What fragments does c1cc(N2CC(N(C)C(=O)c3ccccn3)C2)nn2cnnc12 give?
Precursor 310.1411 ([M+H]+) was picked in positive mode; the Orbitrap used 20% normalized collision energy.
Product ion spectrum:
94.0651	30
119.0604	32 = C7H7N2+
121.0509	49 = C5H5N4+
124.0393	22
136.0619	40 = C5H6N5+
137.0710	21 = C7H9N2O+
148.0619	143 = C6H6N5+
149.0698	289 = C6H7N5+
161.0711	217 = C9H9N2O+
162.0789	74 = C9H10N2O+
163.0868	111 = C9H11N2O+
174.0778	360 = C8H8N5+
175.0869	268 = C10H11N2O+
215.0932	330
217.0838	81 = C9H9N6O+
231.0995	116 = C10H11N6O+
310.1418	999 = C15H16N7O+
